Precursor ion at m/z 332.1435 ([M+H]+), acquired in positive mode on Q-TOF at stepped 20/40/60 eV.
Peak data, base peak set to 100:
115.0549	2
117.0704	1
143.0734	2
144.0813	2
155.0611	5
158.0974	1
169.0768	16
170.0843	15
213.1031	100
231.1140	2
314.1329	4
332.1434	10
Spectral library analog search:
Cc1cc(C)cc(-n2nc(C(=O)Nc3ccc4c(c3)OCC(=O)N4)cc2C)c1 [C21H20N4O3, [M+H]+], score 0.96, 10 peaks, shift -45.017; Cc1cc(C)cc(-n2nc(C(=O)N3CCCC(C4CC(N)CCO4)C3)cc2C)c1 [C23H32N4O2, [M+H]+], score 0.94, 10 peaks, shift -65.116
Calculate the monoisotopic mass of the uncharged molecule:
331.1354
Formulas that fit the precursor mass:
C17H21N3O2S (+2.3 ppm), C14H25ClF3NS (+4.2 ppm), C10H18FN9OS (+7.0 ppm), C14H23Cl2N5 (+9.6 ppm), C15H20F3N3S (+9.7 ppm); 55 CHNOPSFCl formulas within 10 ppm
Top-ranked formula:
C17H21N3O2S
Sum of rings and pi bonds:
9
Translate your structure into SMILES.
Cc1cc(C)cc(-n2nc(C(=O)N3CCS(=O)CC3)cc2C)c1
